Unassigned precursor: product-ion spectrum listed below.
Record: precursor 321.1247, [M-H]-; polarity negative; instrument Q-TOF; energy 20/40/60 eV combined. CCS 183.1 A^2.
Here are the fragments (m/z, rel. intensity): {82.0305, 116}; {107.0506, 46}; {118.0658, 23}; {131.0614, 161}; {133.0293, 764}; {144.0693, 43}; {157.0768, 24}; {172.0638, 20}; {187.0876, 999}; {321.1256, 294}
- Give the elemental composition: C19H18N2O3
- Which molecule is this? 2-(2-hydroxyphenyl)-N-[2-methyl-5-(4-methyl-1,3-oxazol-2-yl)phenyl]acetamide
- What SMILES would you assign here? Cc1coc(-c2ccc(C)c(NC(=O)Cc3ccccc3O)c2)n1
